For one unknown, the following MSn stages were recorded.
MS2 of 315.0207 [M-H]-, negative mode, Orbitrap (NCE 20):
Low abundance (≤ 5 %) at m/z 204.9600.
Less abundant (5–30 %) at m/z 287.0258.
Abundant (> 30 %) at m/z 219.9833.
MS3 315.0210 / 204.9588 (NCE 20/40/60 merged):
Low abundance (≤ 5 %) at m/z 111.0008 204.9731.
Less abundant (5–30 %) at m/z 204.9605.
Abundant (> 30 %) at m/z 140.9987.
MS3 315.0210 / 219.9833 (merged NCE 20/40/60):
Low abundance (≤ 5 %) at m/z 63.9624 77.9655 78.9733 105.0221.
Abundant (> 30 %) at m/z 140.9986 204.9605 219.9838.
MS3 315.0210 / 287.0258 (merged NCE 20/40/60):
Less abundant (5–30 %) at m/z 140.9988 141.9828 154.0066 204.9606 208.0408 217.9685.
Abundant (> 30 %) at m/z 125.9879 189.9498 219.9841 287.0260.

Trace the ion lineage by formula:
C12H12ClN2O4S-, minus C5H5NO gives C7H7ClNO3S-
C12H12ClN2O4S-, minus CO gives C11H12ClN2O3S-
Molecular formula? C12H13ClN2O4S. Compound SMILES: COc1ccc(S(=O)(=O)NCCc2cnoc2)cc1Cl.
